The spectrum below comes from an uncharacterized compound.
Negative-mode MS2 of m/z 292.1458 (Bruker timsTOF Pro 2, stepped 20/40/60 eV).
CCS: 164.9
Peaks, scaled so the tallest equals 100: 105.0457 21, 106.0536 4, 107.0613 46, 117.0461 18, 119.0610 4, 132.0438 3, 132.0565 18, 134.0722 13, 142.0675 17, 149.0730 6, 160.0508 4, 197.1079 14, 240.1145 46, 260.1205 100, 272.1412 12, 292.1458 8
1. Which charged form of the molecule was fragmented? [M-H]-
2. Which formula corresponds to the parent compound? C15H20FN3O2
3. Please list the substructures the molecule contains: amide; methoxy; pyrrolidine; imidazole
4. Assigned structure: N1(C(=O)C(F)=C2CCCC2)CC(OC)CC1c1ncc[nH]1
